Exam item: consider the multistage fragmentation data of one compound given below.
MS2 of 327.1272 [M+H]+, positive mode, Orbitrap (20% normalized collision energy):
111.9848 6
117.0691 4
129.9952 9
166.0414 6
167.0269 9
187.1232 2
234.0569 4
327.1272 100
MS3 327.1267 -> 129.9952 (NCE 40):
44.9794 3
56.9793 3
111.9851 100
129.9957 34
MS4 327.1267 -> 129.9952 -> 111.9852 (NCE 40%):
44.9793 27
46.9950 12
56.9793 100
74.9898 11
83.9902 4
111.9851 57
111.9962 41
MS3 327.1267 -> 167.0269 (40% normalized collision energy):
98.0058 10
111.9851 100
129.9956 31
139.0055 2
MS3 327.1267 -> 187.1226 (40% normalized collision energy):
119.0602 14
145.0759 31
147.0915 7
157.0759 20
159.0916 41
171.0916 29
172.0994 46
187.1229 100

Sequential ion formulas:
C17H19N4OS+ -(C10H12N2)-> C7H7N2OS+
C17H19N4OS+ -(C5H4N2OS)-> C12H15N2+
Empirical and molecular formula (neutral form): C17H18N4OS. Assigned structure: CC(C)c1nc2ccccc2n1C1CN(C(=O)c2cscn2)C1.
